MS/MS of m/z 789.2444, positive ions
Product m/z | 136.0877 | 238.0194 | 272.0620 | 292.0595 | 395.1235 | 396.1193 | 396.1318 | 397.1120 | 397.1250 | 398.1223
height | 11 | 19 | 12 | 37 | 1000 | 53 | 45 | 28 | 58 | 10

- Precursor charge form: [2M+H]+
- Top-ranked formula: C16H21F3N2O4S
- Instrument: Bruker timsTOF Pro 2
- Collision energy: 40 eV
- Collision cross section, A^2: 260.5
